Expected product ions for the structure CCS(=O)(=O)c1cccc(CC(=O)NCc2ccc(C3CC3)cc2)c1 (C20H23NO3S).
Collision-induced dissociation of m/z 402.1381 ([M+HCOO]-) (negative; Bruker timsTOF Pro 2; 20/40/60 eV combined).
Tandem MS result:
183.0483	100.0
154.0089	44.4
356.1342	38.3
93.0013	11.0
63.9620	3.1
